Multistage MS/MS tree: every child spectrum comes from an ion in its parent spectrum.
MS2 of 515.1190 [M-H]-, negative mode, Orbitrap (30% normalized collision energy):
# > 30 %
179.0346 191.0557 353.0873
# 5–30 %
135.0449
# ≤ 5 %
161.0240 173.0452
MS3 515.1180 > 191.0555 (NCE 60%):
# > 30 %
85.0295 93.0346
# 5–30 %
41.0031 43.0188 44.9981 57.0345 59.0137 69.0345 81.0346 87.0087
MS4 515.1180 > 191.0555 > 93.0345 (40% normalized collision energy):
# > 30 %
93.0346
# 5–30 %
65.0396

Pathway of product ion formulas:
C25H23O12- -(C18H12O6)-> C7H11O6- -(CH6O5)-> C6H5O-
Best-fit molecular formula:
C25H24O12
Likely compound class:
Organic oxygen compounds > Organooxygen compounds > Alcohols and polyols
NP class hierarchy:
Shikimates and Phenylpropanoids > Phenylpropanoids (C6-C3)
What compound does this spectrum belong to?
Dicaffeoylquinic acid
Canonical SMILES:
O=C(C=Cc1ccc(O)c(O)c1)OC1CC(O)(C(=O)O)CC(OC(=O)C=Cc2ccc(O)c(O)c2)C1O
Occurrence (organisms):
Ipomoea batatas, Solidago canadensis, Pyrus communis, Phagnalon rupestre and others
